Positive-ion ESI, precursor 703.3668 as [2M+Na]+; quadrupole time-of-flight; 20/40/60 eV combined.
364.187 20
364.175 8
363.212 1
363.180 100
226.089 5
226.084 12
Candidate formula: C19H24N4O2
Annotate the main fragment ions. 363.180 C19H24N4NaO2+; 226.084 C12H13NNaO2+
Compound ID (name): (3S,4S)-4-phenyl-1-({5H,6H,7H,8H,9H-[1,2,4]triazolo[4,3-a]azepin-3-yl}methyl)pyrrolidine-3-carboxylic acid
SMILES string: O=C(O)C1CN(Cc2nnc3n2CCCCC3)CC1c1ccccc1
